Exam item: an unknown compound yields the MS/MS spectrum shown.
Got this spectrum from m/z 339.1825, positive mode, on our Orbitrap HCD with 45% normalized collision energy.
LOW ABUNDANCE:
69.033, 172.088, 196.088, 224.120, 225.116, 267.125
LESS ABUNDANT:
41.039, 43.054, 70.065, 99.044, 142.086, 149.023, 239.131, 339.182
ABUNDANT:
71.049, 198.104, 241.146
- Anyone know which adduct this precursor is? [M+H]+
- Which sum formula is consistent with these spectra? C16H23FN4O3
- Annotated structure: CC(C)c1nc(N2CCN(C(=O)C3CCOC3)CC2)[nH]c(=O)c1F
